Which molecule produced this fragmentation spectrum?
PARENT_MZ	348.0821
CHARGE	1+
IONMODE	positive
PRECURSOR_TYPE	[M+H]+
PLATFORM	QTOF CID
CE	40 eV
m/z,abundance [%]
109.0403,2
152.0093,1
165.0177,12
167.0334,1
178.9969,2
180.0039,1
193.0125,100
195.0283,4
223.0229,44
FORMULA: C16H14FN3O3S
SMILES: COC(=O)c1sc2cccc(F)c2c1CNC(=O)c1nccn1C
NAME: methyl 4-fluoro-3-{[(1-methyl-1H-imidazol-2-yl)formamido]methyl}-1-benzothiophene-2-carboxylate
